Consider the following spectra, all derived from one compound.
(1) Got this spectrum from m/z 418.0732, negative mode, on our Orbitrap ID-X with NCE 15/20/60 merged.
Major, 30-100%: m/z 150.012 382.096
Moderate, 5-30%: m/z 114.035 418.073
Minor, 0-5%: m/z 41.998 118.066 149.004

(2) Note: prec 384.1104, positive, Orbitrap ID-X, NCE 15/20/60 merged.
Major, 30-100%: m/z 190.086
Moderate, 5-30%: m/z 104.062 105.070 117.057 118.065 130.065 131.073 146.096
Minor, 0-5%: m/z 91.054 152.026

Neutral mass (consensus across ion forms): 383.1038 from 418.0732 as [M+Cl]-, 383.1031 from 384.1104 as [M+H]+
- Anyone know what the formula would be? C20H18ClN3O3
- Top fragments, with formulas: from the [M+Cl]- precursor, 382.096 C20H17ClN3O3-; 150.012 C8H5ClN-; 118.066 C8H8N-; 114.035 C8H4N-
- SMILES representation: CC(NC(=O)c1cc2cc(Cl)ccc2[nH]1)c1cccc(N2CCOC2=O)c1
- Identified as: 5-chloro-N-{1-[3-(2-oxo-1,3-oxazolidin-3-yl)phenyl]ethyl}-1H-indole-2-carboxamide
